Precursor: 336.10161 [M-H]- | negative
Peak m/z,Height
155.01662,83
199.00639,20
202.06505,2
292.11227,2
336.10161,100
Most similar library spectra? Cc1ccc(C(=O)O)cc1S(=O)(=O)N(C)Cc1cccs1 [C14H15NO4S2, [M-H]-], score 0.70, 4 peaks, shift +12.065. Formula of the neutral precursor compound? C15H19N3O4S. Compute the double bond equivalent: 8. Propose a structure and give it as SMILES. Cc1ccc(S(=O)(=O)Nc2cc(C(C)(C)C)[nH]n2)cc1C(=O)O. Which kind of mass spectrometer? Orbitrap ID-X. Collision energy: 20% (normalized).
